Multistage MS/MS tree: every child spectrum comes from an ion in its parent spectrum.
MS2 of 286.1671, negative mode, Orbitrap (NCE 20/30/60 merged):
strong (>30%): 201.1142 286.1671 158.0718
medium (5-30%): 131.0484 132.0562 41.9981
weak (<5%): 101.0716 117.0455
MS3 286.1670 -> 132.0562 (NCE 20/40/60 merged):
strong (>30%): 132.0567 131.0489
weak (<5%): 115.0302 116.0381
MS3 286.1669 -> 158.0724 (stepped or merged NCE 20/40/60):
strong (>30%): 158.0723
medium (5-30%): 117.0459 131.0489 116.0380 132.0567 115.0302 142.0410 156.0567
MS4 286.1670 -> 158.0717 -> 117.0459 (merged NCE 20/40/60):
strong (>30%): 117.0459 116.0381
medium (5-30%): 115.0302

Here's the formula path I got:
C15H20N5O- -(C8H14N2O)-> C7H6N3-
C15H20N5O- -(C6H12N2O)-> C9H8N3- -(C2H3N)-> C7H5N2-
adduct	[M-H]-
formula	C15H21N5O
smiles	C(=O)(CN(C)C)N1CCN(c2cccc3[nH]cnc23)CC1
